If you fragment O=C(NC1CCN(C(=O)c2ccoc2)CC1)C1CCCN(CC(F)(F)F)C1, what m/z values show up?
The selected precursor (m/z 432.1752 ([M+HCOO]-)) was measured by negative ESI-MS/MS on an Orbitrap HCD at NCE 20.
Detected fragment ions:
n	m/z	Intensität %
1	44.9977	100
2	366.1621	7
3	386.1698	26
